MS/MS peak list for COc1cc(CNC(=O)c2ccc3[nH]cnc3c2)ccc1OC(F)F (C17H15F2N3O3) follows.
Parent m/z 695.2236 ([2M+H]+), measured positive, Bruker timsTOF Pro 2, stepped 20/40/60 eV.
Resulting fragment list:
145.041(13)
308.103(5)
348.115(100)
Ion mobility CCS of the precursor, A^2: 249.2
